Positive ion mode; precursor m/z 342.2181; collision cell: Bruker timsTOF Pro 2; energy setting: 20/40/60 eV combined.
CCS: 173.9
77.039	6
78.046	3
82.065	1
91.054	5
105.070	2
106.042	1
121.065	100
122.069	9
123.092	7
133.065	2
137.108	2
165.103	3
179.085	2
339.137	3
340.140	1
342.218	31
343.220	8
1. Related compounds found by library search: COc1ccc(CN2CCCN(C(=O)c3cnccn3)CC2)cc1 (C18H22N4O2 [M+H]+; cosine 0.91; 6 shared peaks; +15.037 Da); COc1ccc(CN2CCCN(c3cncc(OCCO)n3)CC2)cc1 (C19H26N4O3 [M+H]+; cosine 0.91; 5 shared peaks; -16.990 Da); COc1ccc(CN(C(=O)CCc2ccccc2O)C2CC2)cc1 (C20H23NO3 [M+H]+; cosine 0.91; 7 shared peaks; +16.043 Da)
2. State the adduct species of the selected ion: [M+H]+
3. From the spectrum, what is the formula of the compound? C20H27N3O2
4. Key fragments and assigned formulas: 123.092 C7H11N2+, 121.065 C8H9O+, 91.054 C7H7+, 78.046 C6H6+, 77.039 C6H5+
5. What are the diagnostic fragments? 121.065 = methoxybenzyl; 91.054 = benzyl/tropylium; 77.039 = phenyl
6. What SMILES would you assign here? COc1ccc(CN(C(=O)CCc2c(C)nn(C)c2C)C2CC2)cc1
